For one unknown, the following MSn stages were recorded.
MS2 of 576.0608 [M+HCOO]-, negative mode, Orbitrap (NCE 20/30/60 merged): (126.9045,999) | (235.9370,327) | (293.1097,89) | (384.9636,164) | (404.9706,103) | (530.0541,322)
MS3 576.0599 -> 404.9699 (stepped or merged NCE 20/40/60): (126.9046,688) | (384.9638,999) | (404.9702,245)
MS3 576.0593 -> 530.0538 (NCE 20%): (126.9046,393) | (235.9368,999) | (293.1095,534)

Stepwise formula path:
C22H22F3IN3O4- -(C5H14FNO4)-> C17H8F2IN2-
C22H22F3IN3O4- -(CH2O2)-> C21H20F3IN3O2-
- Neutral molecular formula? C21H21F3IN3O2
- Predicted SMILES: Fc1cc(I)ccc1Nc1c(C(=O)N2CC(O)(C3CCCCN3)C2)ccc(F)c1F
- Can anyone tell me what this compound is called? Cobimetinib
